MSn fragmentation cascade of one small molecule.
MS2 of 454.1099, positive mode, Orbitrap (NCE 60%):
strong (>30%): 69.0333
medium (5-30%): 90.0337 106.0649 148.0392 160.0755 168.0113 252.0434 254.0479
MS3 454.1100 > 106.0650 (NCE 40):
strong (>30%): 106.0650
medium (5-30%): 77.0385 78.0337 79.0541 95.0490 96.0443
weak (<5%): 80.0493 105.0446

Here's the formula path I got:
C19H24N3O6S2+ -(C12H16N2O6S2)-> C7H8N+
Adduct: [M+H]+
Formula: C19H23N3O6S2
Smiles: COc1ccc(N2C(=O)C(C)CS2(=O)=O)cc1S(=O)(=O)N(C)CCc1ccncc1
